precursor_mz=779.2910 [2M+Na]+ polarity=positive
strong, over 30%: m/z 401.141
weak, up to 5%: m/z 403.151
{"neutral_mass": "378.1503", "formula": "C18H20F2N4O3", "precursor_ion": "C36H40F4N8NaO6+", "instrument": "Bruker timsTOF Pro 2", "collision_energy": "60 eV", "ccs": "268.5"}
